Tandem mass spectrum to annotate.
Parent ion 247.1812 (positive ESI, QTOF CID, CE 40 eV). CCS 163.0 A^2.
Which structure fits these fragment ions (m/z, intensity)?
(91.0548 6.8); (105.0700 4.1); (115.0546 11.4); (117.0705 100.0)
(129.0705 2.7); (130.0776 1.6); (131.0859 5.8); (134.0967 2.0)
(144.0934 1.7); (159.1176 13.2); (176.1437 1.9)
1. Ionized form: [M+H]+
2. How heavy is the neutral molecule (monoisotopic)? 246.1732
3. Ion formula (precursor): C15H23N2O+
4. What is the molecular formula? C15H22N2O
5. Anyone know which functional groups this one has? amide; primary amine; benzene ring
6. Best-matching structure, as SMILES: c1ccc2c(c1)CCN(C(=O)CCN)C2CCC
